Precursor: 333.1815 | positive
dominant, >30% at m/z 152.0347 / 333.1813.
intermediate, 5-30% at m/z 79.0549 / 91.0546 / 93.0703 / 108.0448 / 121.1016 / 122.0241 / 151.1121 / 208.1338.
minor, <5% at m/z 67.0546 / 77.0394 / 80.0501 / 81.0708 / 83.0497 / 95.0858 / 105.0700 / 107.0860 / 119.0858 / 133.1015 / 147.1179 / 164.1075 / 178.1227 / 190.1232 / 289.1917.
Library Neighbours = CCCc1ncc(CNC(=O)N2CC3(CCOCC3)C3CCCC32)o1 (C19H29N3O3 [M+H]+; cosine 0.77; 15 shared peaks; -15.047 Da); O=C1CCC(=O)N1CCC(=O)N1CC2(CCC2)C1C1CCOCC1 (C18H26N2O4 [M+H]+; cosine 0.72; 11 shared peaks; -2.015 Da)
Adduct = [M+H]+
Formula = C18H24N2O4
Smiles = Cn1c(C(=O)O)ccc1C(=O)N1CC2(CCOCC2)C2CCCC21
Instrument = Bruker timsTOF Pro 2
Collision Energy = stepped 20/40/60 eV
Ccs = 179.7
